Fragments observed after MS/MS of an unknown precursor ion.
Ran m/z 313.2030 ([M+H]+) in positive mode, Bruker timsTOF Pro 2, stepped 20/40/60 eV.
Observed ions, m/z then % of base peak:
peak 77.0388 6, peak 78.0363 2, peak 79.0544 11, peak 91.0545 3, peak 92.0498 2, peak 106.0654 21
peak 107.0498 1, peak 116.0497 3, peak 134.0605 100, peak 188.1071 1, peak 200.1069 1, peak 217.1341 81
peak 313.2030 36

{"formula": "C18H24N4O", "smiles": "Cc1cc(C)n(CC2CCCN2Cc2cccc(C(N)=O)c2)n1"}
